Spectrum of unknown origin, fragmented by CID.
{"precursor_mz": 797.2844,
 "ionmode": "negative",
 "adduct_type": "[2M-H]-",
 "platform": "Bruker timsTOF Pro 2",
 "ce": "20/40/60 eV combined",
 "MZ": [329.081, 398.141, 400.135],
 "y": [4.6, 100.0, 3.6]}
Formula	C20H22ClN5O2
Smiles	Cc1cc(C(=O)N2CCN(c3cc(Cl)ccc3C)CC2)c2c(=O)[nH]n(C)c2n1
